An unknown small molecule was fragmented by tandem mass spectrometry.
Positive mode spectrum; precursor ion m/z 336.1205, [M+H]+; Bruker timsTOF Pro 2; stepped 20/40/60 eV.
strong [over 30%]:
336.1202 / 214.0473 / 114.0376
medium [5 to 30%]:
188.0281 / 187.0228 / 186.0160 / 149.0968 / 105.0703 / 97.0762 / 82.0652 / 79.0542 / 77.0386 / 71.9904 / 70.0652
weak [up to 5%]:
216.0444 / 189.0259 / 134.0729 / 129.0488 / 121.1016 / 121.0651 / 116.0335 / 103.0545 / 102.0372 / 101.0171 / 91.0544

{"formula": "C16H21N3OS2", "smiles": "Cc1ccc(C)cc1OCCSc1nnc(N2CCCC2)s1"}
